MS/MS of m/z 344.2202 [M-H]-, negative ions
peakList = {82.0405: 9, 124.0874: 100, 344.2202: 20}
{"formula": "C17H27N7O", "groups": "urea, piperidine, pyrazole", "smiles": "CCCn1nccc1NC(=O)NC1CCCN(c2cc(C)nn2C)C1", "instrument": "Orbitrap ID-X", "collision_energy": "20% (normalized)"}
